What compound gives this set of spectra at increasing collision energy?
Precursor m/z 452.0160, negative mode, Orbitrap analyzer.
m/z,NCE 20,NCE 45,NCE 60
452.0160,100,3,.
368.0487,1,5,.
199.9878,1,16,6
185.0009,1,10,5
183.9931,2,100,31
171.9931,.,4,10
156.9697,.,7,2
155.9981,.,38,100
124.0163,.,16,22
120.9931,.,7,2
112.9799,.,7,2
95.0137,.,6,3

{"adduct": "[M-H]-", "formula": "C20H14ClF2NO5S", "smiles": "c1(F)cc(F)c(-c2ccccc2)cc1NS(=O)(=O)c1cc(C(=O)OC)cc(Cl)c1O"}
